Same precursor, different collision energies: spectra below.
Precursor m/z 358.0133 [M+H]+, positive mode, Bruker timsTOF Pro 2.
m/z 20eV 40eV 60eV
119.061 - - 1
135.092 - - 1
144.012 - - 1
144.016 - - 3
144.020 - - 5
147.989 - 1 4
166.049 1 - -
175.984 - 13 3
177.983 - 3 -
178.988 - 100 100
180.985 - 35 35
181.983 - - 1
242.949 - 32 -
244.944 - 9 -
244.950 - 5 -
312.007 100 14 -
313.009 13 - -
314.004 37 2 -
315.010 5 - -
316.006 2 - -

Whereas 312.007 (C11H10ClF3NO2S+) is the most intense fragment under gentle conditions, 178.988 (C7H3ClF3+) prevails under harsh ones.
1. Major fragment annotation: 312.007 C11H10ClF3NO2S+, 242.949 C7H3ClF3O2S+, 178.988 C7H3ClF3+
2. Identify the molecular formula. C12H11ClF3NO4S
3. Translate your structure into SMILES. O=C(O)C1CCCN1S(=O)(=O)c1cc(Cl)ccc1C(F)(F)F
